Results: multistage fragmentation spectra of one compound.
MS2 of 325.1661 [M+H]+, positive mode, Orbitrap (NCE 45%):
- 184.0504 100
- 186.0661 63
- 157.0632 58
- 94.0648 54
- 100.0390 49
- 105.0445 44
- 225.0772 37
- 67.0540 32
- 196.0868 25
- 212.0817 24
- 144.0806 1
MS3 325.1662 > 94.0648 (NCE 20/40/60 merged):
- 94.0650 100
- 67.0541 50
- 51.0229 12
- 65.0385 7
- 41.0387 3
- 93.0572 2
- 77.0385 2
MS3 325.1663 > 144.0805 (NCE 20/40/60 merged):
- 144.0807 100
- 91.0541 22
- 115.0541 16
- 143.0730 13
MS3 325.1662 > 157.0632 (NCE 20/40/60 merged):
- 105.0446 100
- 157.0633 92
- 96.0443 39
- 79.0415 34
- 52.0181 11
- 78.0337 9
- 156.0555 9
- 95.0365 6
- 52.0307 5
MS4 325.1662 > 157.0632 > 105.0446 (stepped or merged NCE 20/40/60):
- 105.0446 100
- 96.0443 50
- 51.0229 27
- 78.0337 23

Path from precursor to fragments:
C18H21N4O2+ -(C12H13N3O2)-> C6H8N+
C18H21N4O2+ -(C9H14NO2)-> C9H7N3+
Suggest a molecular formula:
C18H20N4O2
Annotated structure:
C1COCC1CN(C(=O)c1cnc(-c2ccccn2)nc1)C1CC1
